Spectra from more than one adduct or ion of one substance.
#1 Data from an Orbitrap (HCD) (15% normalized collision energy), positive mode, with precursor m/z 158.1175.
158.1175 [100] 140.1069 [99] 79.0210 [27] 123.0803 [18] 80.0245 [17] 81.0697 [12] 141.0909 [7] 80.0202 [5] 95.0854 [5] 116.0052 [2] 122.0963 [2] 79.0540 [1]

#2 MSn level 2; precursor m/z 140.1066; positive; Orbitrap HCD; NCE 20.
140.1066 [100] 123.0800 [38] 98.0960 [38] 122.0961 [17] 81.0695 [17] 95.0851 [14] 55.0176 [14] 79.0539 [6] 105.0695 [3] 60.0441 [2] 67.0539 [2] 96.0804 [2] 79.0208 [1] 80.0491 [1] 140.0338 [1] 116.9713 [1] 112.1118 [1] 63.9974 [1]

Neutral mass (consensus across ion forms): 157.1102 from 158.1175 as [M+H]+; 157.1099 from 140.1066 as [M+H-H2O]+
Formula	C8H15NO2
Fragments	from the [M+H]+ precursor, 141.0909 C8H13O2+, 140.1069 C8H14NO+, 123.0803 C8H11O+, 95.0854 C7H11+, 81.0697 C6H9+
Smiles	NCC1(CC(=O)O)CCCC1
Name	Gababutin
